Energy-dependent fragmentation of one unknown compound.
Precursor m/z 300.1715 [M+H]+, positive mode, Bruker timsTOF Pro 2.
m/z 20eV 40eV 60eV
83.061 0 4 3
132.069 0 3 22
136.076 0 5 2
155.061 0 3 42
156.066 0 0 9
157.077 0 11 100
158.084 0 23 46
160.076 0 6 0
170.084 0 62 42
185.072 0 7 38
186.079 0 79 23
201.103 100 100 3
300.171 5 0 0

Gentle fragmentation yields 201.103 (C12H13N2O+) as the main ion, while stronger fragmentation makes 157.077 (C10H9N2+) the main ion.
formula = C17H21N3O2
smiles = C=CCCC(=O)NC(c1ccc(OC)cc1)c1nccn1C
name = N-[(4-methoxyphenyl)(1-methyl-1H-imidazol-2-yl)methyl]pent-4-enamide
